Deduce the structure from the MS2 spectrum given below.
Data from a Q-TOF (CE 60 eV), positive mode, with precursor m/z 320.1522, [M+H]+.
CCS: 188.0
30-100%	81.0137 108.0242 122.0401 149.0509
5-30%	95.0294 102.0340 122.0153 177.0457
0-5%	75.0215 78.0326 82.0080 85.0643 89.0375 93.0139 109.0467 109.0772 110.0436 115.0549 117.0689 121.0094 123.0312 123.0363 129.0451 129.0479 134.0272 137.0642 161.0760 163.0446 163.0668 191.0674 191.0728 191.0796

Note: [M+H]+ assumed; M = 320.1522 - 1.0073 = 319.1449 Da.
35 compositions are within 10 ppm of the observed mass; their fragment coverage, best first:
C15H18FN5O2 +1.5 ppm, 98%
C10H16F3N9 -9.9 ppm, 94%
C13H17F4N5 +9.1 ppm, 89%
m/z 121.0094: C7H2FO+ (C15H18FN5O2); unassigned (C10H16F3N9).
The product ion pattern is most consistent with C15H18FN5O2 (mass error +1.5 ppm, RDBE 9).
Breaking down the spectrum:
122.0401 C7H5FN+, loss of C8H14N4O2
109.0467 C7H6F+, loss of C8H13N5O2; fluorobenzyl
108.0242 C6H3FN+, loss of C9H16N4O2
95.0294 C6H4F+, loss of C9H15N5O2
75.0215 C6H3+, loss of C9H16FN5O2
Substructures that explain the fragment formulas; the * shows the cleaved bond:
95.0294 *c1ccc(*)c(F)c1
Structure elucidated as N1(C(=O)c2ccc(-n3nnnc3C)cc2F)CCC(OCC)C1; its formula is C15H18FN5O2.
